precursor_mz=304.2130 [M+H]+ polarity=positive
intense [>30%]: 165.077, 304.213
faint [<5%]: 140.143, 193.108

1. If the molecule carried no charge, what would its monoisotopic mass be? 303.2059
2. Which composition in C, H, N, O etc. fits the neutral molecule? C16H25N5O
3. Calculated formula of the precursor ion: C16H26N5O+
4. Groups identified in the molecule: amide, tertiary amine, piperazine, pyrimidine
5. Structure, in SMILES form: NC(=O)c1cc(N2CCN(CC3CCCCC3)CC2)ncn1
6. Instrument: Orbitrap ID-X
7. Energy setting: NCE 20
